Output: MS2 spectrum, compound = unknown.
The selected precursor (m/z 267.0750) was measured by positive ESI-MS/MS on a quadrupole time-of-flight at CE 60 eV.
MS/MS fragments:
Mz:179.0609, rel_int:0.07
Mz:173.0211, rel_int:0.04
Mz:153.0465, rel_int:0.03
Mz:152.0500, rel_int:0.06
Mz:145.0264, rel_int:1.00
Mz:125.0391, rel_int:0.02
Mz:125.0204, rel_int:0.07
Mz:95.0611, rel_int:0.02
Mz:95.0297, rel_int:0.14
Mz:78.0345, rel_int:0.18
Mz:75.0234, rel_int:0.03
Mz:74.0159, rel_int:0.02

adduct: [M+H]+
formula: C13H9F3N2O
smiles: O=C(Nc1cccnc1)c1ccccc1C(F)(F)F
